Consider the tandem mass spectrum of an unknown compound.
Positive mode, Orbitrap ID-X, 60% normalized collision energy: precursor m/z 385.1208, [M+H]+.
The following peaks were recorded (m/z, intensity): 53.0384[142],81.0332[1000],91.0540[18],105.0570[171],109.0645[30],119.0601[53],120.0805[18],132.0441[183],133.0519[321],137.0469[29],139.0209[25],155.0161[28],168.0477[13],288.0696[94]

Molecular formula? C20H20N2O4S. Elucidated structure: N(C)(c1ccc(C(=O)NCc2ccco2)cc1)S(=O)(=O)c1ccc(C)cc1.
